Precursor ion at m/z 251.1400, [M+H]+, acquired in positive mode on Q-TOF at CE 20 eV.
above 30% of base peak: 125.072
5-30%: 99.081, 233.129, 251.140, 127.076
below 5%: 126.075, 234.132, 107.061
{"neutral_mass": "250.1317", "precursor_ion": "C13H19N2O3+", "fragments": "233.129 C13H17N2O2+, 127.076 C7H11O2+, 125.072 C6H9N2O+, 99.081 C6H11O+", "neutral_losses": "H2O (water) to 233.129", "formula": "C13H18N2O3", "rdbe": "6", "groups": "amide, pyridine", "smiles": "Cc1ccc(NC(=O)C2CCCOC2C)c(O)n1"}
